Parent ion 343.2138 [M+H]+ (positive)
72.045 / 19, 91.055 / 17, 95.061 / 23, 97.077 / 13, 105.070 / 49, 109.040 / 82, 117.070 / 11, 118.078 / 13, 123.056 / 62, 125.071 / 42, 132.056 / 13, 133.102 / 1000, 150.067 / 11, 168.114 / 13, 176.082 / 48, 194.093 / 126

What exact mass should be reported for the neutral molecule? 342.2056. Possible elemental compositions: C12H26N10S (+0.8 ppm), C19H26N4O2 (+2.8 ppm), C15H32ClFN2O3 (-5.9 ppm); 33 CHNOPSFCl formulas within 10 ppm. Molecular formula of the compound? C19H26N4O2. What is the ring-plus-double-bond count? 9. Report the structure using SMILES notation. Cc1cc(C)c(CNC(=O)N2CCOC(c3ccnn3C)C2)c(C)c1. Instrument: Bruker timsTOF Pro 2. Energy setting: 40 eV. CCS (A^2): 176.8.
